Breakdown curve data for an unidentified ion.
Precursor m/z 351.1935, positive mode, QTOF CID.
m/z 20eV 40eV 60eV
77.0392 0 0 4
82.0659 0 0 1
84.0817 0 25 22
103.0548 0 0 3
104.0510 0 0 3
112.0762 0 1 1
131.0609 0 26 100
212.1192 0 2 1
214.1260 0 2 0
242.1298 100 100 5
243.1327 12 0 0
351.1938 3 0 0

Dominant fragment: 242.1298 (C14H16N3O+) at low energy, 131.0609 (C8H7N2+) at high energy.
Ionized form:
[M+H]+
For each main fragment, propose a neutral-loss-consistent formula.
242.1298 C14H16N3O+; 131.0609 C8H7N2+; 84.0817 C5H10N+
What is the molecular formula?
C19H22N6O
Structural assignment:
O=C(Cc1ccc2[nH]ncc2c1)N1CCCC1Cn1cc(C2CC2)nn1
